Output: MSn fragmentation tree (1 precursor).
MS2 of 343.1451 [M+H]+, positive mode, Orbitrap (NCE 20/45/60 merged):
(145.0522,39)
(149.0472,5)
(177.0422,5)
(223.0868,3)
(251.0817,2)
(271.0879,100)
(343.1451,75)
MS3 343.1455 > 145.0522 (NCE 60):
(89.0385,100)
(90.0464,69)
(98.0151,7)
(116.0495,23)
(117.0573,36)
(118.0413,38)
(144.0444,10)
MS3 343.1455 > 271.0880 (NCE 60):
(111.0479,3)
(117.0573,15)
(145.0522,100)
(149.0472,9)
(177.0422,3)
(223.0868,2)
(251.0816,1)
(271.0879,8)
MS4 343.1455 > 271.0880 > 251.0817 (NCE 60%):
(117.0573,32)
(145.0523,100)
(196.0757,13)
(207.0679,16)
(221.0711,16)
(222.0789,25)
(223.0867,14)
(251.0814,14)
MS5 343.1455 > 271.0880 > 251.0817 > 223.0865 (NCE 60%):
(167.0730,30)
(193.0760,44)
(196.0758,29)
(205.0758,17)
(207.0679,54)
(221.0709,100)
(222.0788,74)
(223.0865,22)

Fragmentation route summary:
C19H20FN2O3+ -(C10H13FNO2)-> C9H7NO+
C19H20FN2O3+ -(C4H8O)-> C15H12FN2O2+ -(FH)-> C15H11N2O2+ -(CO)-> C14H11N2O+
Question: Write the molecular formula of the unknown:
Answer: C19H19FN2O3
Question: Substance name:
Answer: 1-((4-(4-amino-2-fluorophenoxy)quinolin-7-yl)oxy)-2-methylpropan-2-ol
Question: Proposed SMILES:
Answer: CC(C)(O)COc1ccc2c(Oc3ccc(N)cc3F)ccnc2c1
